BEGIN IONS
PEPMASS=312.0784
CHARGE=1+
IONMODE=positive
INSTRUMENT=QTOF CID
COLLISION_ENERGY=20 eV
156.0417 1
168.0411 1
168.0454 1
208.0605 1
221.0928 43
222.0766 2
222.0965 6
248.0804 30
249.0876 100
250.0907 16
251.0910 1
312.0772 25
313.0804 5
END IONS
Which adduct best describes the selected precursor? [M+Na]+. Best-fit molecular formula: C14H15N3O2S. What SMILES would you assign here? Cc1cnc(C(=O)Nc2ccccc2CS(C)=O)cn1.
